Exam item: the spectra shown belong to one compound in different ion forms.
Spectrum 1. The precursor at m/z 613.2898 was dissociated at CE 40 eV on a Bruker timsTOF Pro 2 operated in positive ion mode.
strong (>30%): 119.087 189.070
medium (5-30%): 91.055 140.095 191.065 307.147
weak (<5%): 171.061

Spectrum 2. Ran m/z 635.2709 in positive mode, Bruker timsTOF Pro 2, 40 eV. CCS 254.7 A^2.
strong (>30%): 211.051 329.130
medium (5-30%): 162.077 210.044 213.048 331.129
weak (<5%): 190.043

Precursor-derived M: 306.1413 from 613.2898 as [2M+H]+; 306.1408 from 635.2709 as [2M+Na]+.
- What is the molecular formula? C16H22N2O2S
- Give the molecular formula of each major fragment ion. from the [2M+H]+ precursor, 307.147 C16H23N2O2S+; 191.065 C10H11N2S+; 140.095 C7H12N2O+; 119.087 C9H11+; 91.055 C7H7+
- Translate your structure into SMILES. CCC(c1ccccc1)S(=O)Cc1nnc(C(C)(C)C)o1
